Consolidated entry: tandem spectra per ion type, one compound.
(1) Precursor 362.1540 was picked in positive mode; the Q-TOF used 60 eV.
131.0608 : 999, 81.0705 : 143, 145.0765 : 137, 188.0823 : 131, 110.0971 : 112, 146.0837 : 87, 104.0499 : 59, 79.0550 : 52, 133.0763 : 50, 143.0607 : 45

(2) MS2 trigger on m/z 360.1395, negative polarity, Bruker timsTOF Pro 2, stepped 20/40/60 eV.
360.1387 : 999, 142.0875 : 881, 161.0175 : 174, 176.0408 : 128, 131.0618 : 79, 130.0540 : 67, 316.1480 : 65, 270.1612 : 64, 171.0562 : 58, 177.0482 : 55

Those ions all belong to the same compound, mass 361.1467 from 362.1540 as [M+H]+; 361.1468 from 360.1395 as [M-H]-.
From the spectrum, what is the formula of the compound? C18H23N3O3S. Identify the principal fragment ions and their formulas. from the [M-H]- precursor, 316.1480 C17H22N3OS-, 161.0175 C8H5N2S-, 142.0875 C7H12NO2-, 131.0618 C8H7N2-, 130.0540 C8H6N2-. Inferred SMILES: CSCc1nc2ccccc2n1CC(=O)NC1(C(=O)O)CCCCC1.
